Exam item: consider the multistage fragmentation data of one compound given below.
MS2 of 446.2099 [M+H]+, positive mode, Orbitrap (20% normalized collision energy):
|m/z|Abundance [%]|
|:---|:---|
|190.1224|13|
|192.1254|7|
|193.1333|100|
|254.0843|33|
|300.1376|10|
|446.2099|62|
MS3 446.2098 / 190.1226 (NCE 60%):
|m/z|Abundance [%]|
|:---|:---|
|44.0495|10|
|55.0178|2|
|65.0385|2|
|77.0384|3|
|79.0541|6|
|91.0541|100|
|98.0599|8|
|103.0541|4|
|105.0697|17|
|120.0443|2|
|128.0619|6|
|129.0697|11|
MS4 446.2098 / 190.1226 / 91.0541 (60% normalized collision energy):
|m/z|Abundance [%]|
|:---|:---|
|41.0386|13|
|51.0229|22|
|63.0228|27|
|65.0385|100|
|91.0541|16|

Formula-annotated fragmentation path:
C23H32N3O4S+, minus C11H16N2O3S gives C12H16NO+, minus C5H9NO gives C7H7+
formula: C23H31N3O4S
smiles: COc1ccccc1N1CCN(S(=O)(=O)CCNC(=O)CCCc2ccccc2)CC1
